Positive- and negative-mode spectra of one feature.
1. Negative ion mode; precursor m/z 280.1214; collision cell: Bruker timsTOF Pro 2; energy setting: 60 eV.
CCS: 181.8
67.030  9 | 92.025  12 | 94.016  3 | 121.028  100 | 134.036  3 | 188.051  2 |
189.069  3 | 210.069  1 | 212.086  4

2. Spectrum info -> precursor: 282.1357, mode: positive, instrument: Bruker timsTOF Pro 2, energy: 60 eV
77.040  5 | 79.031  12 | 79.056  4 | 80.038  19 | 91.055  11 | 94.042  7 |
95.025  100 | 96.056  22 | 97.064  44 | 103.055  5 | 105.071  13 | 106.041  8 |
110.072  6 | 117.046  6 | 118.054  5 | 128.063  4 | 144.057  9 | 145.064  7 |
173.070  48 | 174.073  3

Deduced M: 281.1287 from 280.1214 as [M-H]-; 281.1284 from 282.1357 as [M+H]+.
- Candidate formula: C15H15N5O
- Fragment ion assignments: from the [M+H]+ precursor, 105.071 C8H9+; 96.056 C4H6N3+; 95.025 C4H3N2O+; 80.038 C4H4N2+; 79.031 C4H3N2+
- Annotation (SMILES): O=C(Nc1cc(CCc2ccccc2)n[nH]1)c1cc[nH]n1
